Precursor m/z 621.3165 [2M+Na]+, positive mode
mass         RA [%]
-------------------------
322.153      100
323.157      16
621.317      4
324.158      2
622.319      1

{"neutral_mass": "299.1634", "formula": "C17H21N3O2", "fragments": "322.153 C17H21N3NaO2+", "instrument": "Bruker timsTOF Pro 2", "collision_energy": "20 eV", "ccs": "250.2"}
